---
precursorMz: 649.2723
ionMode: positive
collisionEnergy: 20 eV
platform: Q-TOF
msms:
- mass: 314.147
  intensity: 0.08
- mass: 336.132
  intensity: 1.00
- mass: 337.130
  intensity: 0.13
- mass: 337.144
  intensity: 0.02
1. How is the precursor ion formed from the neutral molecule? [2M+Na]+
2. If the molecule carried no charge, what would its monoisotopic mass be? 313.1426
3. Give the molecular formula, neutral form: C17H19N3O3
